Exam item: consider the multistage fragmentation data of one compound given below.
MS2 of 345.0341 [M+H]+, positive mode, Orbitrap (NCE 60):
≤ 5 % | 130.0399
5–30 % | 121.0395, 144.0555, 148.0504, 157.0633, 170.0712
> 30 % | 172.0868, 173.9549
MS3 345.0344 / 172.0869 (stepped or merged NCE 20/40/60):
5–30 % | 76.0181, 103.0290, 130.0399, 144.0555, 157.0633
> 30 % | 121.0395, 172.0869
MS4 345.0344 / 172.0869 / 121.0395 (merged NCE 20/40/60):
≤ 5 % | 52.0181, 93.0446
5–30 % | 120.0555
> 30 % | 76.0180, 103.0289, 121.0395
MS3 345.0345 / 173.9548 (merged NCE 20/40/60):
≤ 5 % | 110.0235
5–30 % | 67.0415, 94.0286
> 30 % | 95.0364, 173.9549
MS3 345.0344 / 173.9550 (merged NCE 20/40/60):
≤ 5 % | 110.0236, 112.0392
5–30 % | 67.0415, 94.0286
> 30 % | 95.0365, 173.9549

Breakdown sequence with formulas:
C15H14BrN4O+, minus C5H4BrNO gives C10H10N3+
C15H14BrN4O+, minus C10H9N3 gives C5H5BrNO+
C15H14BrN4O+, minus C10H9N3 gives C5H5BrNO+
Formula	C15H13BrN4O
Smiles	N#Cc1cccc(N2CCC(Oc3ccncc3Br)C2)n1
